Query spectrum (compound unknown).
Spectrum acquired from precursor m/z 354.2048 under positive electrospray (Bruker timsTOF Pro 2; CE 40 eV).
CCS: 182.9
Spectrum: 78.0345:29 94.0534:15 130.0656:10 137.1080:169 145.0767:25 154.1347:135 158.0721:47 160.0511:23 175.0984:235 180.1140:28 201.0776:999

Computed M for [M+H]+: 354.2048 - 1.0073 = 353.1975
Searched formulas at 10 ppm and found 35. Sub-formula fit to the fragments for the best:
C20H26F3NO +2.5 ppm, 88%
C18H23N7O +3.2 ppm, 100%
C14H28FN3O6 +3.7 ppm, 95%
C22H27NO3 -4.4 ppm, 88%
C17H27N3O5 +6.9 ppm, 96%
Note: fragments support C18H23N7O best. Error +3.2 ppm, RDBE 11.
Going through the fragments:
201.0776 C10H9N4O+, loss of C8H15N3
175.0984 C9H11N4+, loss of C9H13N3O
158.0721 C9H8N3+, loss of C9H16N4O
154.1347 C8H16N3+, loss of C10H8N4O
137.1080 C8H13N2+, loss of C10H11N5O
Identity: 3-[3-methyl-1-(pyridin-2-yl)-1H-pyrazol-5-yl]-1-[2-(1,3,5-trimethyl-1H-pyrazol-4-yl)ethyl]urea, C18H23N7O, structure c1c(C)nn(-c2ccccn2)c1NC(=O)NCCc1c(C)nn(C)c1C.
